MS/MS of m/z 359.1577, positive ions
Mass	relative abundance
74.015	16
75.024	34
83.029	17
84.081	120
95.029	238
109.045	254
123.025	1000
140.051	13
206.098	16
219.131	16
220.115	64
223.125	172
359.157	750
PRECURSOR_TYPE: [M+H]+. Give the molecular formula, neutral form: C20H20F2N2O2. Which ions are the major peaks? 123.025 C7H4FO+; 109.045 C7H6F+; 95.029 C6H4F+; 84.081 C5H10N+. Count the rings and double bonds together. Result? 11. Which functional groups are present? amide; benzene ring; piperidine; aryl fluoride. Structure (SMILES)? O=C(NC1CCN(C(=O)Cc2cccc(F)c2)CC1)c1ccc(F)cc1. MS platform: Bruker timsTOF Pro 2. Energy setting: 20/40/60 eV combined. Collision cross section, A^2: 184.3.
